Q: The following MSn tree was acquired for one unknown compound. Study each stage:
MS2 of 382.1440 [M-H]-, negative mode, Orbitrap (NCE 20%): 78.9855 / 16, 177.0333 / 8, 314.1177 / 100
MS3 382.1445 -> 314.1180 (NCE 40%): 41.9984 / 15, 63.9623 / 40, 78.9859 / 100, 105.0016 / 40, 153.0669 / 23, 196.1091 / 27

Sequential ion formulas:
C17H24N3O5S- -(C4H4O)-> C13H20N3O4S-
Question: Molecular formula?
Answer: C17H25N3O5S
Question: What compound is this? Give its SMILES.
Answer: O=C(NCCN1CCS(=O)(=O)CC1)C1CCCCN1C(=O)c1ccco1
